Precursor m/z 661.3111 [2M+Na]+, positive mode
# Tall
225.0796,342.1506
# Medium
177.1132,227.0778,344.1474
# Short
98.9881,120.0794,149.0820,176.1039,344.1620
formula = C18H25NO2S
precursor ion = C36H50N2NaO4S2+
smiles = CC1CCN(C(=O)C(C)S(=O)CC=Cc2ccccc2)CC1
instrument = Bruker timsTOF Pro 2
collision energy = 20/40/60 eV combined
ccs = 269.0
